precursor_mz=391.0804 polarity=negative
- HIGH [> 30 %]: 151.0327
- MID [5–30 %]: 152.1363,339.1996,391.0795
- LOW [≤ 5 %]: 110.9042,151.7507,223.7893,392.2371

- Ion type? [M-H]-
- Molecular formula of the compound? C18H18ClFN4OS
- Groups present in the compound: amide, aniline nitrogen, benzene ring, pyrrolidine, thiophene, pyrazole, aryl fluoride
- Give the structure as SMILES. Cc1nn(C)c2sc(C(=O)NC3CCN(c4ccc(Cl)c(F)c4)C3)cc12
- Instrument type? Bruker timsTOF Pro 2
- CE: 20/40/60 eV combined
- Collision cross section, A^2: 208.7
